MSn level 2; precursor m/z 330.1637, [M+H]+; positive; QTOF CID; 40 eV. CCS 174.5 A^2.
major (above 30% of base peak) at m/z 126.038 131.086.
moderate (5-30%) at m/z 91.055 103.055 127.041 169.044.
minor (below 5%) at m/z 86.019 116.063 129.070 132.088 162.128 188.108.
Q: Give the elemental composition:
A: C18H23N3OS
Q: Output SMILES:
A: Cc1nc(CNC(=O)N(C)CC2(c3ccccc3)CC2)sc1C
